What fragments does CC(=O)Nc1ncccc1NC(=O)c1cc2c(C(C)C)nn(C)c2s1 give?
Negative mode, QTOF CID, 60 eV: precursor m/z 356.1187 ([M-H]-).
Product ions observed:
strong (>30%): 163.034 [C8H7N2S-] 164.041 [C8H8N2S-] 134.036 [C6H4N3O-] 179.065 [C9H11N2S-]
medium (5-30%): 149.018 [C7H5N2S-] 94.984 107.025
weak (<5%): 148.012 [C7H4N2S-]
Ion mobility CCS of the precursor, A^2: 192.6
